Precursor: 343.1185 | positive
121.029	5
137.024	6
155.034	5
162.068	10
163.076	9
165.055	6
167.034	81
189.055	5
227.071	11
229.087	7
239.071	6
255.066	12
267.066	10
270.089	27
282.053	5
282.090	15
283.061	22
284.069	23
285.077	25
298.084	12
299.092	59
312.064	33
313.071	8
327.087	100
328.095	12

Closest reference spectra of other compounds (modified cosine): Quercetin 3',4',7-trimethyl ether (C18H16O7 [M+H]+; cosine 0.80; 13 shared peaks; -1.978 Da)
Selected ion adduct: [M+H]+
Formula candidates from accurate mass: C20H14N4O2 (-1.3 ppm), C12H16ClFN8O (-2.2 ppm), C19H18O6 (+2.6 ppm), C15H22F4S2 (+3.9 ppm); 41 CHNOPSFCl formulas within 5 ppm
Formula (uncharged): C19H18O6
Annotated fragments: 327.087 C18H15O6+; 312.064 C17H12O6+; 299.092 C17H15O5+; 285.077 C16H13O5+; 270.089 C16H14O4+
Write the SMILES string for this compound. COc1cc(OC)c2c(=O)cc(-c3ccc(OC)c(OC)c3)oc2c1
Compound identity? 5,7,3',4'-Tetramethoxyflavone
In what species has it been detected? Kaempferia parviflora, Boesenbergia rotunda, Piper porphyrophyllum, among others
Instrument: Orbitrap ID-X
CE: NCE 60
